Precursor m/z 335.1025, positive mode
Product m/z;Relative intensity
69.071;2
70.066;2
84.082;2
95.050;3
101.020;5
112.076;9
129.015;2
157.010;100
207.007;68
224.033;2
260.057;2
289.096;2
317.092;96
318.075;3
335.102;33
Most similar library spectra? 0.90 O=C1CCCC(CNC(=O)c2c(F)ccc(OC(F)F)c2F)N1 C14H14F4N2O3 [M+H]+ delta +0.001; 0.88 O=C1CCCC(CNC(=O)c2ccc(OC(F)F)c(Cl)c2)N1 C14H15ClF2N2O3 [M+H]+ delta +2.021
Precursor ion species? [M+H]+
Formula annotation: C14H14F4N2O3
Give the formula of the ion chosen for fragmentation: C14H15F4N2O3+
Formula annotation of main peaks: 317.092 C14H13F4N2O2+, 207.007 C8H3F4O2+, 112.076 C6H10NO+
Q: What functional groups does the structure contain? amide; lactam; benzene ring; aryl fluoride
Propose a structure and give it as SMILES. c1(OC(F)F)cc(F)c(C(=O)NCC2CCCC(=O)N2)c(F)c1
Which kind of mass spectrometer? Bruker timsTOF Pro 2
Which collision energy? 20/40/60 eV combined
Collision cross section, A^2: 174.1
